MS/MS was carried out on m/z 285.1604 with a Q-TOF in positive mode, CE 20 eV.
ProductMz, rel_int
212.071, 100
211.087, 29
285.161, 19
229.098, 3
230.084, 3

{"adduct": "[M+H]+", "neutral_mass": "284.1525", "formula": "C17H20N2O2", "fragments": "212.071 C13H10NO2+, 211.087 C13H11N2O+", "groups": "amide; benzene ring; pyridine", "smiles": "CCC(C)NC(=O)c1cc(-c2ccccc2)c(C)[nH]c1=O"}
